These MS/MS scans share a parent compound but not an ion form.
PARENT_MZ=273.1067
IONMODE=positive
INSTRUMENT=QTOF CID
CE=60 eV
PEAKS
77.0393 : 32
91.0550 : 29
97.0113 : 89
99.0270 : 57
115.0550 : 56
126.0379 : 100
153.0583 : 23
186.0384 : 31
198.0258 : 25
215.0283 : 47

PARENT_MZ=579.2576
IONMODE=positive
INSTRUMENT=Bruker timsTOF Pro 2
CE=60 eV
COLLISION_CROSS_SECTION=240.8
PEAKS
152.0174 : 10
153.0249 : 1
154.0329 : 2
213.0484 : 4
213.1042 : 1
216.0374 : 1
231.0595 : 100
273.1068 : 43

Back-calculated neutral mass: 289.1260 from 273.1067 as [M+H-NH3]+, 289.1252 from 579.2576 as [2M+H]+.
- Which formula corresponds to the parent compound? C15H19N3OS
- Main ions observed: from the [2M+H]+ precursor, 273.1068 C15H17N2OS+; 231.0595 C12H11N2OS+; 213.0484 C12H9N2S+; 152.0174 C7H6NOS+
- Translate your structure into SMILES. c1c(CN)cc(C)cc1NC(=O)c1ncsc1C(C)C
